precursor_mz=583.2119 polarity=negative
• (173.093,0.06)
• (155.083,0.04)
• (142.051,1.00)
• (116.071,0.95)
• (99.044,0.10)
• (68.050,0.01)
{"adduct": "[2M-H]-", "formula": "C11H20N2O5S", "smiles": "CC(C)C(NC(=O)N(C)C1CCS(=O)(=O)C1)C(=O)O", "instrument": "Bruker timsTOF Pro 2", "collision_energy": "60 eV", "ccs": "245.1"}
